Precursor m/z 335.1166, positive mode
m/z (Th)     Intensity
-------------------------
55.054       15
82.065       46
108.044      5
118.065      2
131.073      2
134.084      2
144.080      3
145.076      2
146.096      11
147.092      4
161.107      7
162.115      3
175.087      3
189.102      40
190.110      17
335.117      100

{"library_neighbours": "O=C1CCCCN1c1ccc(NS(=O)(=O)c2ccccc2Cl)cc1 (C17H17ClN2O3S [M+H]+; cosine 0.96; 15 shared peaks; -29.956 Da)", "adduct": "[M+H]+", "candidate_formulas": "C18H14F4N2 (0.0 ppm), C9H19N8O2PS (+1.2 ppm), C15H18N4O3S (-1.9 ppm), C14H26Cl2F2S (-2.1 ppm), C8H21ClFN6O3P (+2.4 ppm); 37 CHNOPSFCl formulas within 5 ppm", "formula": "C15H18N4O3S", "precursor_ion": "C15H19N4O3S+", "fragments": "190.110 C11H14N2O+; 189.102 C11H13N2O+; 175.087 C10H11N2O+; 161.107 C10H13N2+; 147.092 C9H11N2+; 146.096 C10H12N+; 82.065 C5H8N+; 55.054 C4H7+", "smiles": "Cn1cc(S(=O)(=O)Nc2ccc(N3CCCCC3=O)cc2)cn1", "instrument": "Orbitrap ID-X", "collision_energy": "merged NCE 20/45/60"}
